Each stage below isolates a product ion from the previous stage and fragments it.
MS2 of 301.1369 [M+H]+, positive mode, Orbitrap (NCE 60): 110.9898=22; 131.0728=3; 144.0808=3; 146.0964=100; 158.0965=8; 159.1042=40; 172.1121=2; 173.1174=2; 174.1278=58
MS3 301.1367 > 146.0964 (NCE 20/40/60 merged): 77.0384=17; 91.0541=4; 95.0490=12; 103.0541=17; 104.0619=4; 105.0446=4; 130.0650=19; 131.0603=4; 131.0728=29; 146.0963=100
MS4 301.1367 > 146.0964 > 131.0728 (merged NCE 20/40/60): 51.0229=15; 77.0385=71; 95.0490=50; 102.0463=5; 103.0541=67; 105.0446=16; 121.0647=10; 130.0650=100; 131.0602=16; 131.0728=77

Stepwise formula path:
C17H21N2OS+ -(C7H9NOS)-> C10H12N+ -(CH3)-> C9H9N+
1. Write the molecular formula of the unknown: C17H20N2OS
2. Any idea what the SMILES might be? CN1CCCc2cc(CCNC(=O)c3cccs3)ccc21
